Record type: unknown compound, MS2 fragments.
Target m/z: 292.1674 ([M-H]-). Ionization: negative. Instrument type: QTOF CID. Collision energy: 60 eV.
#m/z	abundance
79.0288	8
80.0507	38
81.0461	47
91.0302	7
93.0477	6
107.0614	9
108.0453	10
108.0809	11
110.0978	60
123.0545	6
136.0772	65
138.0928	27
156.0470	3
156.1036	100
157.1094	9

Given [M-H]-, one obtains M = 292.1674 + 1.0073 = 293.1747 Da.
14 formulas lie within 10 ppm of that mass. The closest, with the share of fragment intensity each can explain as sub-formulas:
C8H23N9OS +0.2 ppm, 95%
C15H23N3O3 +2.5 ppm, 96%
C9H24N7O2P +6.0 ppm, 96%
C8H20FN9O2 +7.8 ppm, 96%
C10H21F2N7O -9.9 ppm, 96%
Candidate C15H23N3O3 preferred (+2.5 ppm, RDBE 6); candidates such as C9H24N7O2P achieve the same coverage only with more heteroatom kinds.
Peak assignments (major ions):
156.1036 C8H14NO2-, loss of C7H8N2O
136.0772 C8H10NO-, loss of C7H12N2O2
110.0978 C7H12N-, loss of C8H10N2O3
81.0461 C4H5N2-, loss of C11H17NO3
80.0507 C5H6N-, loss of C10H16N2O3
Fragment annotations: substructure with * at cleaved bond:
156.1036 *N1CCCCC1CCC(=O)O
110.0978 *CCC1CCCCN1*
81.0461 *c1cnn(C)c1
80.0507 *C1CCCCN1*
Record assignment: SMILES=Cn1cc(CCC(=O)N2CCCCC2CCC(=O)O)cn1; formula=C15H23N3O3
